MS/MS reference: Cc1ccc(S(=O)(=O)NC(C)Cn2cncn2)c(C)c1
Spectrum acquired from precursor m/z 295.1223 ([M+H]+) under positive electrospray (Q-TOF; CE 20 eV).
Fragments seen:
Dominant:
169.033 [C8H9O2S+] 295.123 [C13H19N4O2S+] 226.091 [C11H16NO2S+] 105.071 [C8H9+]
Intermediate:
70.040 [C2H4N3+] 171.030 228.089
Minor:
189.046 123.068 [C5H7N4+] 133.078
Collision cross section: 166.3
